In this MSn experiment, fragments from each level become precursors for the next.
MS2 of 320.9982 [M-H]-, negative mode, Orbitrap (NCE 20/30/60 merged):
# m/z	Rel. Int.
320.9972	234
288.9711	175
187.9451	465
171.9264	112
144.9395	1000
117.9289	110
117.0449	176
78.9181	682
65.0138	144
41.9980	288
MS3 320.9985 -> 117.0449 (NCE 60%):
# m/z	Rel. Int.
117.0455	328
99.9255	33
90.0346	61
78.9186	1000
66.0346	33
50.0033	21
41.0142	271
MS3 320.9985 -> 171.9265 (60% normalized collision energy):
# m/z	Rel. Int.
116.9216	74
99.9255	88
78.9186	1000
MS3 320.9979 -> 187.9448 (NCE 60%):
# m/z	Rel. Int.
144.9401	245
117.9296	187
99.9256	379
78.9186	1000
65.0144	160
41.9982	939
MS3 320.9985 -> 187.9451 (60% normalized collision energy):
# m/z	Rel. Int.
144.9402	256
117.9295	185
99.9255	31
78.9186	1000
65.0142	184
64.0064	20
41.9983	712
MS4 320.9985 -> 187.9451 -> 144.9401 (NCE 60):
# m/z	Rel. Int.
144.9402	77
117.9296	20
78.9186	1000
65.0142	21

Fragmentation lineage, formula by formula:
C12H10BrN4O2- -(C5H5BrN2O2)-> C7H5N2-
C12H10BrN4O2- -(C8H9N2O)-> C4HBrN2O-
C12H10BrN4O2- -(C8H7NO)-> C4H3BrN3O- -(CHNO)-> C3H2BrN2-
formula: C12H11BrN4O2
smiles: COc1ccccc1C=NNC(=O)c1[nH]ncc1Br
